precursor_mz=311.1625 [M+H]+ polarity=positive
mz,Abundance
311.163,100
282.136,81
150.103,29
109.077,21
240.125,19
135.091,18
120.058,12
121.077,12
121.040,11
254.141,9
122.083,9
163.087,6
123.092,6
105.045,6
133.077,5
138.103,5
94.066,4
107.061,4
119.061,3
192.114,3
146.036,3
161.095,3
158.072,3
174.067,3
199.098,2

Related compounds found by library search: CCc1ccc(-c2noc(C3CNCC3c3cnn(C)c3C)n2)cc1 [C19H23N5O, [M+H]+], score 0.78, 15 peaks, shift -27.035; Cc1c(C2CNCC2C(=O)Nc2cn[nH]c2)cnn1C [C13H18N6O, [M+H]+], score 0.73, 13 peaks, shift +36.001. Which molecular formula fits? C16H18N6O. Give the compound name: rac-4-{5-[(3R,4S)-4-(1,5-dimethyl-1H-pyrazol-4-yl)pyrrolidin-3-yl]-1,2,4-oxadiazol-3-yl}pyridine. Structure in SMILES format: Cc1c(C2CNCC2c2nc(-c3ccncc3)no2)cnn1C. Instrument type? Bruker timsTOF Pro 2. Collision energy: stepped 20/40/60 eV. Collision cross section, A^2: 183.1.
